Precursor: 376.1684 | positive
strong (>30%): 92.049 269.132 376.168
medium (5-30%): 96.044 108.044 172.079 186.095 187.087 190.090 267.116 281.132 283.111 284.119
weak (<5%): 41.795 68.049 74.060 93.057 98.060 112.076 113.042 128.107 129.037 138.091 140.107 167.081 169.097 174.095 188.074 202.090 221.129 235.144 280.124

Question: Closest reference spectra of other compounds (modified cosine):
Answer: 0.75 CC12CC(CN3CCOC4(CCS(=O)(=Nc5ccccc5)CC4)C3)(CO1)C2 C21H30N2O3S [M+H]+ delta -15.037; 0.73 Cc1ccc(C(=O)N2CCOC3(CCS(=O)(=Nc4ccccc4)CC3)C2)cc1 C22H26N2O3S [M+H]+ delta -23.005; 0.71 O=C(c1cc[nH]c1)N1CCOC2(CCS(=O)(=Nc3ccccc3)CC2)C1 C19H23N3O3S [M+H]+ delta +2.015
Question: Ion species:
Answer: [M+H]+
Question: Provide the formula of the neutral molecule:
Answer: C19H25N3O3S
Question: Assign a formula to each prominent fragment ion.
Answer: 283.111 C13H19N2O3S+; 267.116 C13H19N2O2S+; 187.087 C11H11N2O+; 96.044 C5H6NO+; 92.049 C6H6N+
Question: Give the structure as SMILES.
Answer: Cc1nocc1CN1CCOC2(CCS(=O)(=Nc3ccccc3)CC2)C1
Question: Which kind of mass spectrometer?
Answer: Orbitrap ID-X
Question: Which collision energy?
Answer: NCE 20%
